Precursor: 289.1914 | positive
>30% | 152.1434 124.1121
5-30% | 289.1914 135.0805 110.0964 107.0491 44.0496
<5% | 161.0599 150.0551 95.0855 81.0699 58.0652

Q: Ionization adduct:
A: [M+H]+
Q: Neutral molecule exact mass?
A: 288.1838
Q: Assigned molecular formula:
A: C17H24N2O2
Q: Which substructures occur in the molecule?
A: amide, tertiary amine, benzene ring, pyrrolidine
Q: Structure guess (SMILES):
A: NC(=O)c1ccc(OCCCN2CC3CCCC3C2)cc1
Q: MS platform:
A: Orbitrap ID-X
Q: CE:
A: 45% (normalized)
